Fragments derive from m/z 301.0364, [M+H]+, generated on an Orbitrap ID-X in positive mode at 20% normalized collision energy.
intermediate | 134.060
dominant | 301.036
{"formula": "C11H7F3N4OS", "smiles": "COc1ccc(-c2nnc3sc(C(F)(F)F)nn23)cc1"}
